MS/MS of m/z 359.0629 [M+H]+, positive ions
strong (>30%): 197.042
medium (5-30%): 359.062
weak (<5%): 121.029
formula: C13H12F2N4O4S
smiles: CS(=O)(=O)c1nnc(NC(=O)c2ccc(OC3CC3(F)F)cc2)[nH]1
instrument: Bruker timsTOF Pro 2
collision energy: 20 eV
